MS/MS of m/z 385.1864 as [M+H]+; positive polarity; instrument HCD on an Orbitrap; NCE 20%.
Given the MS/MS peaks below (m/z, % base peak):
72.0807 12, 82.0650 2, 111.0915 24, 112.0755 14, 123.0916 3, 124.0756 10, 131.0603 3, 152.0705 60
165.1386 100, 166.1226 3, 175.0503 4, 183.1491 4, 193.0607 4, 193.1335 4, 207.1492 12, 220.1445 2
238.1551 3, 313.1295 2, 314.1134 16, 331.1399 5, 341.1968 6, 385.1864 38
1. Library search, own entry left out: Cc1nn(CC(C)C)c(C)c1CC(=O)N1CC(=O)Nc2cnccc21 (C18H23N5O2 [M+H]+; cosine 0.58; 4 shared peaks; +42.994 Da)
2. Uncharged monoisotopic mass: 384.1798
3. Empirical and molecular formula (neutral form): C20H24N4O4
4. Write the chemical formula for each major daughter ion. 314.1134 C16H16N3O4+; 165.1386 C10H17N2+; 152.0705 C8H10NO2+; 112.0755 C6H10NO+; 111.0915 C6H11N2+
5. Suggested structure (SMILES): O=C(NCC1CC1)C1CCCN(C(=O)Cn2nc(-c3ccccc3)oc2=O)C1
